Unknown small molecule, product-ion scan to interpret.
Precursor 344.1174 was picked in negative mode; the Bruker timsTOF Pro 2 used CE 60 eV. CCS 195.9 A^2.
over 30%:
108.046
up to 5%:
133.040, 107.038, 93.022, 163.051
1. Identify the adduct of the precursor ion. [M-H]-
2. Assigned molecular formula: C18H20ClN3O2
3. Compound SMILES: Cc1cc(=O)[nH]cc1C(=O)NCC1CCN(c2ccc(Cl)cc2)C1
4. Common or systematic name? N-{[1-(4-chlorophenyl)pyrrolidin-3-yl]methyl}-4-methyl-6-oxo-1,6-dihydropyridine-3-carboxamide
